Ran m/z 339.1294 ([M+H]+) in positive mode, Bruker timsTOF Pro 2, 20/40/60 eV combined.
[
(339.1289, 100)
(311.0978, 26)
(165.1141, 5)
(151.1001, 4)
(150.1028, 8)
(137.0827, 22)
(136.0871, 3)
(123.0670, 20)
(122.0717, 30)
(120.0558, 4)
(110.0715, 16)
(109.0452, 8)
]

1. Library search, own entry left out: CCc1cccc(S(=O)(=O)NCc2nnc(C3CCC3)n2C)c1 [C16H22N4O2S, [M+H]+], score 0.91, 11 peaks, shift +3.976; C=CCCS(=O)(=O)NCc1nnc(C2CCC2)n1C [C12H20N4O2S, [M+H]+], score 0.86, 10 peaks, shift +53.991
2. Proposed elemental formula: C15H19FN4O2S
3. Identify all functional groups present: sulfonamide, benzene ring, aryl fluoride
4. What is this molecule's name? N-[(5-cyclobutyl-4-methyl-4H-1,2,4-triazol-3-yl)methyl]-3-fluoro-2-methylbenzene-1-sulfonamide
5. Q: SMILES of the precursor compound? Cc1c(F)cccc1S(=O)(=O)NCc1nnc(C2CCC2)n1C
